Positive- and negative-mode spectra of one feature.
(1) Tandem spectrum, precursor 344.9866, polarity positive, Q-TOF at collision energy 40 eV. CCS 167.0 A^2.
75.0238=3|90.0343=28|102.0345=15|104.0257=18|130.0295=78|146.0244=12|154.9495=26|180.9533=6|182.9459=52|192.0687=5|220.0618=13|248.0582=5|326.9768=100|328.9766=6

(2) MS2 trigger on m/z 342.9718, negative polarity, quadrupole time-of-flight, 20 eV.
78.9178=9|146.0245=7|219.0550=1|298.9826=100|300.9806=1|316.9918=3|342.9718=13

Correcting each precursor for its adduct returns 343.9793 from 344.9866 as [M+H]+; 343.9791 from 342.9718 as [M-H]-.
Question: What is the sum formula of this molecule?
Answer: C15H9BrN2O3
Question: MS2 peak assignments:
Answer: from the [M+H]+ precursor, 326.9768 C15H8BrN2O2+; 248.0582 C15H8N2O2+; 154.9495 C6H4Br+; 130.0295 C8H4NO+; 104.0257 C7H4O+
Question: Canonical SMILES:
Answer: O=C(O)c1ccccc1-c1nnc(-c2ccc(Br)cc2)o1
